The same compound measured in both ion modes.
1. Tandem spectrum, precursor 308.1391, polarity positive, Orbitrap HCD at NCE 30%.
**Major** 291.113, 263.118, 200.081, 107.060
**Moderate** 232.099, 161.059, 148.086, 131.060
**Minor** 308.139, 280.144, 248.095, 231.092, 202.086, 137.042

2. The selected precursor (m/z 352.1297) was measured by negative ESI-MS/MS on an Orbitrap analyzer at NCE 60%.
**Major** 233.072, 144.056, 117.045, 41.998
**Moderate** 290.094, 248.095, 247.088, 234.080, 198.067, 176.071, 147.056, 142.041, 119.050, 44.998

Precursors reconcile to 307.1318 from 308.1391 as [M+H]+, 307.1315 from 352.1297 as [M+HCOO]-.
formula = C18H17N3O2
fragments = from the [M+HCOO]- precursor, 234.080 C15H10N2O-; 233.072 C15H9N2O-; 144.056 C8H6N3-; 117.045 C7H5N2-; 41.998 CNO-
smiles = COc1ccc(C2Nc3ccccc3NC3=C2C(=O)NC3)cc1
